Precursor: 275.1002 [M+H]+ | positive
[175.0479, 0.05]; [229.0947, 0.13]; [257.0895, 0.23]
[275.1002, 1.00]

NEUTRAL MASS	274.0929
FORMULA	C12H13F3N2O2
FRAGMENTS	257.0895 C12H12F3N2O+, 229.0947 C11H12F3N2+, 175.0479 C7H6F3N2+
RDBE	6
SMILES	O=C(O)C1CCN(c2ccc(C(F)(F)F)cn2)CC1
INSTRUMENT	Orbitrap ID-X
COLLISION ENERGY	NCE 20%
